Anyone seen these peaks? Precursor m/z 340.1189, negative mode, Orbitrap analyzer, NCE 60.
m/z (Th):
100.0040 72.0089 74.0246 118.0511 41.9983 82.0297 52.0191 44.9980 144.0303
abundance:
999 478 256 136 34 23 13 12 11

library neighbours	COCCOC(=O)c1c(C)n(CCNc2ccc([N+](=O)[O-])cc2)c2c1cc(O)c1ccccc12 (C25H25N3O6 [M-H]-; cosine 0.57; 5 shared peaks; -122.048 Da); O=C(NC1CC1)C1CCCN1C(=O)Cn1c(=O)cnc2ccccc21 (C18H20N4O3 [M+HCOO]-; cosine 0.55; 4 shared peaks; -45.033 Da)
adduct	[M-H]-
neutral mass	341.1263
formula	C19H19NO5
precursor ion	C19H18NO5-
fragments	118.0511 C4H8NO3-; 100.0040 C3H2NO3-; 74.0246 C2H4NO2-; 72.0089 C2H2NO2-; 41.9983 CNO-
smiles	C(C)(O)C(NC(=O)OCC1c2ccccc2-c2ccccc21)C(=O)O
name	Fmoc-D-allo-Thr-OH
